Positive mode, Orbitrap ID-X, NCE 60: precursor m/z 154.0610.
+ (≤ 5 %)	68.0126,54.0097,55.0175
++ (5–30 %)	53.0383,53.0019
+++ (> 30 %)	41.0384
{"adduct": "[M+H]+", "candidate_formulas": "C6H7N3O2 (-0.7 ppm)", "formula": "C6H7N3O2", "fragments": "41.0384 C3H5+", "smiles": "C=CCn1cc(C(=O)O)nn1"}
